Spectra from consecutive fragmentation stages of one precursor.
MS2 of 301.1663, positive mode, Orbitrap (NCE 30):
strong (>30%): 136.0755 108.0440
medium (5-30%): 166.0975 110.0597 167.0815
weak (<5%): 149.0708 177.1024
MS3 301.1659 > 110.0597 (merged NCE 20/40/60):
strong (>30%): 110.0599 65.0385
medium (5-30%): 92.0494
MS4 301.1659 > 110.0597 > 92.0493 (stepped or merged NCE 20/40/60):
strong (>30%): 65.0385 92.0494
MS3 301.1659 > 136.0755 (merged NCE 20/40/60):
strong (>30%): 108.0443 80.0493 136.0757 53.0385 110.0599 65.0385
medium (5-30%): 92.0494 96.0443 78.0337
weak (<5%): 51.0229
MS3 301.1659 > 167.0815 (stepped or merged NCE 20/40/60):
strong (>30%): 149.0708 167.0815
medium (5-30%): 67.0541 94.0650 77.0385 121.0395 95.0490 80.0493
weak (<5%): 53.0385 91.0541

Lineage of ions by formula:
C16H21N4O2+ -(C10H13N3O)-> C6H8NO+ -(H2O)-> C6H6N+
C16H21N4O2+ -(C8H11N3O)-> C8H10NO+
C16H21N4O2+ -(C8H10N2)-> C8H11N2O2+
1. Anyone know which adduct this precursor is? [M+H]+
2. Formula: C16H20N4O2
3. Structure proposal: CCOc1ncccc1CNC(=O)c1n[nH]c2c1CCCC2
4. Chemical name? N-[(2-ETHOXYPYRIDIN-3-YL)METHYL]-4,5,6,7-TETRAHYDRO-1H-INDAZOLE-3-CARBOXAMIDE
